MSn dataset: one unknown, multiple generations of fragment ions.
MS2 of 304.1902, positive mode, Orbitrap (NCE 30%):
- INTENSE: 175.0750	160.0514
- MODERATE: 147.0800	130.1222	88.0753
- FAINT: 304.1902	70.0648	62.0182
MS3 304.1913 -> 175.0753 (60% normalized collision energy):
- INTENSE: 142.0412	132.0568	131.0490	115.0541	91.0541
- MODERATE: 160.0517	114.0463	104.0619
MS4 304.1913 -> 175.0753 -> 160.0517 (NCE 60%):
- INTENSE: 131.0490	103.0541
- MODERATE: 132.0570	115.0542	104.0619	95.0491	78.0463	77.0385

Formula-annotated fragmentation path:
C18H26NO3+ -(C7H15NO)-> C11H11O2+ -(CH3)-> C10H8O2+
{"adduct": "[M+H]+", "formula": "C18H25NO3", "smiles": "O=C(C1CC1c1ccc(OC)cc1)N1CCC(C)OC(C)C1", "name": "(2RS,7SR)-4-[(1RS&,2RS&)-2-(4-methoxyphenyl)cyclopropanecarbonyl]-2,7-dimethyl-1,4-oxazepane"}
